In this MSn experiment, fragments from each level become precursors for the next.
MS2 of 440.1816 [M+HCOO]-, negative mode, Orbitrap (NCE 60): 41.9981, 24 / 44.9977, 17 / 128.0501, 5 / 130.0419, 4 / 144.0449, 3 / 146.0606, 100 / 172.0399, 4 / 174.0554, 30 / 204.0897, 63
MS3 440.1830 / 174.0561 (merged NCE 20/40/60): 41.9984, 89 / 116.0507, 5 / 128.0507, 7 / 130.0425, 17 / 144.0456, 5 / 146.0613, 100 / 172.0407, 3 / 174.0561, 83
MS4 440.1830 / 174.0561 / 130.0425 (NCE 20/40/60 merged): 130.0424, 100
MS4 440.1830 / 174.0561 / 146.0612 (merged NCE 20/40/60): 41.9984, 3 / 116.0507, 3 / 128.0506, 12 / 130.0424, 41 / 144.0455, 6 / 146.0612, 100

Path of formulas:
C23H26N3O6-, minus C13H18N2O4 gives C10H8NO2-, minus CH2NO gives C9H6O-
C23H26N3O6-, minus C13H18N2O4 gives C10H8NO2-, minus CO gives C9H8NO-
FORMULA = C22H25N3O4
SMILES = COc1ccc(C(=O)N2CCCC2)cc1NC(=O)NC1c2ccccc2CC1O
